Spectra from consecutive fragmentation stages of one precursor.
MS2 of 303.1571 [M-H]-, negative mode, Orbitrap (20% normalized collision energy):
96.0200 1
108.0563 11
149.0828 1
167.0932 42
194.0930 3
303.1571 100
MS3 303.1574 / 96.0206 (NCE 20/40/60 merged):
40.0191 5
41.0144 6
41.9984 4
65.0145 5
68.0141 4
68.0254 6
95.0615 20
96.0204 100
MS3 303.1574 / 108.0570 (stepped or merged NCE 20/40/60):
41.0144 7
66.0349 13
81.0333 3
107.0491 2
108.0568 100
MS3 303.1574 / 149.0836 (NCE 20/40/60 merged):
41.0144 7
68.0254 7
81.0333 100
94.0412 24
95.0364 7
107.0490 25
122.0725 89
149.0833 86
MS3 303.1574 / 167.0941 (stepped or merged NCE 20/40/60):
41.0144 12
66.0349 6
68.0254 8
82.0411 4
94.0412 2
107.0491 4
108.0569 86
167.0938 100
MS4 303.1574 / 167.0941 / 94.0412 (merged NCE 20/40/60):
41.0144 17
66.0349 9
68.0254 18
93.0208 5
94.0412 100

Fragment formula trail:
C14H19N6O2-, minus C11H17N3O gives C3H2N3O-
C14H19N6O2-, minus C9H13N3O2 gives C5H6N3-
C14H19N6O2-, minus C7H10N2O2 gives C7H9N4-
C14H19N6O2-, minus C7H8N2O gives C7H11N4O-, minus C3H7NO gives C4H4N3-
Question: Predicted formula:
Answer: C14H20N6O2
Question: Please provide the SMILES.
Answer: Cc1cc(C)n(CC(=O)NCC2CCC(c3ncn[nH]3)O2)n1
